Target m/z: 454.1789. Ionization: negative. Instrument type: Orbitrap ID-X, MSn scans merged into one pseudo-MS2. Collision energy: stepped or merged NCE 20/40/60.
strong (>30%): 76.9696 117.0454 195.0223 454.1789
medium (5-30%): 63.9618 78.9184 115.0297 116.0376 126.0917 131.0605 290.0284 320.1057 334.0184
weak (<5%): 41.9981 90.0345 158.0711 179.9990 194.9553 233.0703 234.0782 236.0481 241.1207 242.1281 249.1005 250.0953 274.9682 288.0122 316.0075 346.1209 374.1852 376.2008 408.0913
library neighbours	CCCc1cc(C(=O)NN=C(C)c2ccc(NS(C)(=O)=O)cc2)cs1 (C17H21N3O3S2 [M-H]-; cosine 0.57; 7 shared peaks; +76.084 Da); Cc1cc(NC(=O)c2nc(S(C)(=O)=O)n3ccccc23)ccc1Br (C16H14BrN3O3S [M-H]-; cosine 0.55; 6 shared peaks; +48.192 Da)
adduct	[M-H]-
neutral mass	455.1879
formula	C24H29N3O4S
fragments	195.0223 C8H7N2O2S-; 131.0605 C8H7N2-; 126.0917 C7H12NO-; 117.0454 C7H5N2-; 116.0376 C7H4N2-; 115.0297 C7H3N2-; 76.9696 CHO2S-; 63.9618 O2S-
rdbe	12
smiles	COc1ccc(C2CC(c3cccc(NS(C)(=O)=O)c3)=NN2C(=O)C2CCCCC2)cc1
